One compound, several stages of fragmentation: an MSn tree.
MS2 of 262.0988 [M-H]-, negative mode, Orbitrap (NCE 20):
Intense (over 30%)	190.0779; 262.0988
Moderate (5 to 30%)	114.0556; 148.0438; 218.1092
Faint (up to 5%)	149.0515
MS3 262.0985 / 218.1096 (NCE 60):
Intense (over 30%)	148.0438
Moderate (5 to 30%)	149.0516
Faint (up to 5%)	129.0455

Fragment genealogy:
C13H13FN3O2-, minus CO2 gives C12H13FN3-
1. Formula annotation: C13H14FN3O2
2. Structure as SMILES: O=C(O)C1CCCN1Cc1nc2c(F)cccc2[nH]1
